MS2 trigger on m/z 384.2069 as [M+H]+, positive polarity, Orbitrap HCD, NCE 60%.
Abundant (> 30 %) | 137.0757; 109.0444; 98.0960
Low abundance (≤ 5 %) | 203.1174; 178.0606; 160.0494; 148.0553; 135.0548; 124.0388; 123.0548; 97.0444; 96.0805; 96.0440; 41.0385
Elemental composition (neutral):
C22H26FN3O2
Deduced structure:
CC(C)(C(=O)N1CCC(CNC(=O)c2ccccn2)CC1)c1ccc(F)cc1
